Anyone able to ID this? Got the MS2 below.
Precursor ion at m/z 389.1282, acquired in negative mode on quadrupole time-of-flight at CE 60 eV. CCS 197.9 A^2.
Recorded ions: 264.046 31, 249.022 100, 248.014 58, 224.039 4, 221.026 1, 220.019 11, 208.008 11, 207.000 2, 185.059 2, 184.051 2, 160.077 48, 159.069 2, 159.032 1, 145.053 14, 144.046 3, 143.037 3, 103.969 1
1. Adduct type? [M-H]-
2. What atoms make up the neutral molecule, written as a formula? C18H22N4O4S
3. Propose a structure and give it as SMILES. CC1(C)C(=O)Nc2ccc(S(=O)(=O)Nc3nnc(CC4CCCC4)o3)cc21
4. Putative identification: N-[5-(cyclopentylmethyl)-1,3,4-oxadiazol-2-yl]-3,3-dimethyl-2-oxo-2,3-dihydro-1H-indole-5-sulfonamide
